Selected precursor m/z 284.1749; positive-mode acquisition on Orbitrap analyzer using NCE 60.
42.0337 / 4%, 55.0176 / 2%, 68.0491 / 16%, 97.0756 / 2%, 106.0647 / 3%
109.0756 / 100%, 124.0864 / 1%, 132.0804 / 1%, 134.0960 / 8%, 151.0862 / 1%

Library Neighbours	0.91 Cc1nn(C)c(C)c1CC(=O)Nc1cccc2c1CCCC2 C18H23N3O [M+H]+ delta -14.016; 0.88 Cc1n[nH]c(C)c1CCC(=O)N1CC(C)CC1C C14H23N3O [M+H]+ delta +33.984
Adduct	[M+H]+
Neutral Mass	283.1685
Candidate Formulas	C7H19F2N9O (-1.6 ppm), C12H21F4N3 (+1.6 ppm), C10H18FN9 (+2.5 ppm), C17H21N3O (-3.0 ppm); 7 CHNOPSFCl formulas within 5 ppm
Formula	C17H21N3O
Groups	amide; benzene ring; pyrazole
Smiles	Cc1n[nH]c(C)c1CCC(=O)N1CC(C)c2ccccc21
